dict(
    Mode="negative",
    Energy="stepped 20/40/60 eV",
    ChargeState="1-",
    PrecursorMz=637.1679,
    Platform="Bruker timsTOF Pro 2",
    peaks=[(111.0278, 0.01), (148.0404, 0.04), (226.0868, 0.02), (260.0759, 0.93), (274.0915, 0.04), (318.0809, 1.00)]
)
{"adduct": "[2M-H]-", "formula": "C16H17NO4S", "fragments": "318.0809 C16H16NO4S-, 274.0915 C15H16NO2S-, 260.0759 C14H14NO2S-, 148.0404 C8H6NO2-", "smiles": "c1c(CNC(=O)c2csc(C)c2C)cccc1OCC(=O)O"}
